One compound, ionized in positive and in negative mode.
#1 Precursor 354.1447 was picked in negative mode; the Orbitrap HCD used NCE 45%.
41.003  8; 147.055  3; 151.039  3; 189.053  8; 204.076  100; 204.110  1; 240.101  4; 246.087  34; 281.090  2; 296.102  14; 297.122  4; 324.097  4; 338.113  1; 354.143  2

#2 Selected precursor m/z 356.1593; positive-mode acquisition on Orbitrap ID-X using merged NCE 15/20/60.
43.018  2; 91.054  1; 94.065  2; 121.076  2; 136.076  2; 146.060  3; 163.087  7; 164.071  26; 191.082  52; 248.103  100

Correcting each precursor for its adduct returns 355.1520 from 354.1447 as [M-H]-; 355.1520 from 356.1593 as [M+H]+.
Formula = C19H21N3O4
Fragments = from the [M-H]- precursor, 296.102 C16H14N3O3-; 246.087 C12H12N3O3-; 204.076 C10H10N3O2-; 189.053 C9H7N3O2-; 41.003 C2HO-
Smiles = COc1ccc(C2=C(C(C)=O)C(C)Nc3c2c(=O)n(C)c(=O)n3C)cc1
